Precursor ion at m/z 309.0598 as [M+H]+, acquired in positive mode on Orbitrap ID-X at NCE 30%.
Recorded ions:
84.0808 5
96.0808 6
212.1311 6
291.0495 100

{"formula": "C14H17BrN2O", "fragments": "291.0495 C14H16BrN2+; 212.1311 C14H16N2+; 96.0808 C6H10N+; 84.0808 C5H10N+", "rdbe": "7", "smiles": "CN1CCCC1C(O)c1c[nH]c2ccc(Br)cc12"}
